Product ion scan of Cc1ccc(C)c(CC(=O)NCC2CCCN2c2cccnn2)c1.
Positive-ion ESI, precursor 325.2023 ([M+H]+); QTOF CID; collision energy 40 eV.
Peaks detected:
**> 30 %** 162.1031
**5–30 %** 108.0561, 119.0858
**≤ 5 %** 120.0560, 134.0718, 179.1297
